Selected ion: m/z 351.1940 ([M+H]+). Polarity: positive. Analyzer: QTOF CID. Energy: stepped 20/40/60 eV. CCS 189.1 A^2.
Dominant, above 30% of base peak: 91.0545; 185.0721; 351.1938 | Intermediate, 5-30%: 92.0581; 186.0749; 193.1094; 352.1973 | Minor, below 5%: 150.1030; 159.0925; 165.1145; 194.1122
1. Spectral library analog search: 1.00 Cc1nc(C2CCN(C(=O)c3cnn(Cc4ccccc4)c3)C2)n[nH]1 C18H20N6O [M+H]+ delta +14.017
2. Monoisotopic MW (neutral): 350.1855
3. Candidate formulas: C8H25ClF2N10O (-0.6 ppm), C16H31FN2OS2 (+1.5 ppm), C19H22N6O (+3.5 ppm), C14H28FN4O3P (-4.5 ppm), C18H32ClFOS (+5.9 ppm); 40 CHNOPSFCl formulas within 10 ppm
4. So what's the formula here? C19H22N6O
5. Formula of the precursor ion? C19H23N6O+
6. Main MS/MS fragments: 193.1094 C9H13N4O+, 185.0721 C11H9N2O+, 91.0545 C7H7+
7. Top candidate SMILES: Cc1nc(C2CCCCN2C(=O)c2cnn(Cc3ccccc3)c2)n[nH]1
